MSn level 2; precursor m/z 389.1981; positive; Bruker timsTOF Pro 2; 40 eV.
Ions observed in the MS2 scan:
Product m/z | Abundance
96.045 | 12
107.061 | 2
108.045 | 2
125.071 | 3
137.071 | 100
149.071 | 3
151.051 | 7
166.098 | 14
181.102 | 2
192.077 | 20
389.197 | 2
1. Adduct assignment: [M+H]+
2. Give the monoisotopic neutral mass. 388.1899
3. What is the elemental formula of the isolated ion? C23H25N4O2+
4. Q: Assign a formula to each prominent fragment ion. 192.077 C9H10N3O2+; 166.098 C8H12N3O+; 149.071 C8H9N2O+; 137.071 C7H9N2O+; 96.045 C5H6NO+
5. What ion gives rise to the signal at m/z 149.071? C8H9N2O+
6. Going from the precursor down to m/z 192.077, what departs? C14H15N
7. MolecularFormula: C23H24N4O2
8. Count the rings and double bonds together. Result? 14
9. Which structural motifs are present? methoxy, urea, benzene ring, pyrimidine
10. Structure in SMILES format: COc1ncnc2c1CN(C(=O)NCCc1ccc(-c3ccccc3)cc1)CC2
